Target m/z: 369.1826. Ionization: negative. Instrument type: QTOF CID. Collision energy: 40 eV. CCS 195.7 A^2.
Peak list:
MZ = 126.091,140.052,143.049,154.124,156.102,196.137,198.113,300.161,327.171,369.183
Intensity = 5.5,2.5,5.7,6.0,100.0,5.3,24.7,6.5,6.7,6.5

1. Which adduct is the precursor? [M-H]-
2. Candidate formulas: C21H26N2O4 (+1.7 ppm), C22H22N6 (-1.9 ppm), C17H33F2O2PS (-2.2 ppm), C13H30N4O6S (+3.4 ppm), C16H24F2N6O2 (-8.1 ppm); 63 CHNOPSFCl formulas within 10 ppm
3. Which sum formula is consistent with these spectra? C21H26N2O4
4. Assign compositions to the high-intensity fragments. 327.171 C19H23N2O3-; 300.161 C18H22NO3-; 198.113 C10H16NO3-; 156.102 C8H14NO2-; 154.124 C9H16NO-; 143.049 C10H7O-; 126.091 C7H12NO-
5. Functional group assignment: carboxylic acid, amide, benzene ring, piperidine
6. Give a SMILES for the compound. CC(=O)N1C=Cc2ccccc2C1CC(=O)N1CCCC(CCC(=O)O)C1
